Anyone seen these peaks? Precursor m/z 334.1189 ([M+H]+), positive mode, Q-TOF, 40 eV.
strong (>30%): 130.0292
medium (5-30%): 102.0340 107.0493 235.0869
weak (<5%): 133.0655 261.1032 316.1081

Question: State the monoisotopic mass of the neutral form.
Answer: 333.1113
Question: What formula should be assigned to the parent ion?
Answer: C19H16N3O3+
Question: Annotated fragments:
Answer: 235.0869 C15H11N2O+, 130.0292 C8H4NO+, 107.0493 C7H7O+, 102.0340 C7H4N+
Question: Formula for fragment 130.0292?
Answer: C8H4NO+
Question: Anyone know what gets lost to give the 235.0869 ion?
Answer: C4H5NO2
Question: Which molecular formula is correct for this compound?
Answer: C19H15N3O3
Question: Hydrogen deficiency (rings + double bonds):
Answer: 14
Question: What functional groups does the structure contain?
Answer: amide; imide; nitrile; benzene ring
Question: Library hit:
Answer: 4-cyano-N-{4-[(2,5-dioxopyrrolidin-3-yl)methyl]phenyl}benzamide
Question: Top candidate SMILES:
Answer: N#Cc1ccc(C(=O)Nc2ccc(CC3CC(=O)NC3=O)cc2)cc1
